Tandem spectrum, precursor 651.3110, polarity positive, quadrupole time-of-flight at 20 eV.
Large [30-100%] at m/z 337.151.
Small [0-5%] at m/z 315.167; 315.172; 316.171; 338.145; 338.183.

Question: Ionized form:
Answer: [2M+Na]+
Question: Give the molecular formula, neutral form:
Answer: C16H21F3N2O
